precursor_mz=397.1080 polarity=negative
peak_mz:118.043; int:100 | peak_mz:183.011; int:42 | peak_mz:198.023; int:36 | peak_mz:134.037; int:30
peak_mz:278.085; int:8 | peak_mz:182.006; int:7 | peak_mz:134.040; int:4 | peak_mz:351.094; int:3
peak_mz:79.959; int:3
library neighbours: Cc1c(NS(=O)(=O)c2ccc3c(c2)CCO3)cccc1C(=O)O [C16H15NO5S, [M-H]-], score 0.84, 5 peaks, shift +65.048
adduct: [M+HCOO]-
neutral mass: 352.1093
formula: C16H20N2O5S
smiles: NC(=O)C12CCOCC1CN(S(=O)(=O)c1ccc3c(c1)CCO3)C2
instrument: Bruker timsTOF Pro 2
collision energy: 60 eV
ccs: 181.8
